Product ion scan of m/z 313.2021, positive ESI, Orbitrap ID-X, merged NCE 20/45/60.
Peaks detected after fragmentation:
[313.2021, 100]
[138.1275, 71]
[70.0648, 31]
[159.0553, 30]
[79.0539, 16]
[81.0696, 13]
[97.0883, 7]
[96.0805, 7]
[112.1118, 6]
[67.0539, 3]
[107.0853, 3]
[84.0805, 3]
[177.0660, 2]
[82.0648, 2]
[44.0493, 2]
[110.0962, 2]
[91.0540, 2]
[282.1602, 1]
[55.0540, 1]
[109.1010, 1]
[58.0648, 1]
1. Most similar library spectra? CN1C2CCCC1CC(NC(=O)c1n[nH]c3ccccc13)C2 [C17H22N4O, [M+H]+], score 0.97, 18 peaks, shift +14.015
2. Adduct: [M+H]+
3. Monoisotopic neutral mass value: 312.1950
4. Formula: C18H24N4O
5. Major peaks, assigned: 159.0553 C9H7N2O+, 138.1275 C9H16N+, 112.1118 C7H14N+, 97.0883 C6H11N+, 96.0805 C6H10N+, 81.0696 C6H9+, 79.0539 C6H7+, 70.0648 C4H8N+
6. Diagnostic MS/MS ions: 84.0805 = tetrahydropyridinium (piperidine type)
7. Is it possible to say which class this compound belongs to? Organoheterocyclic compounds > Benzopyrazoles > Indazoles
8. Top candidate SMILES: CN1C2CCCC1CC(NC(=O)c1nn(C)c3ccccc13)C2
9. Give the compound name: granisetron
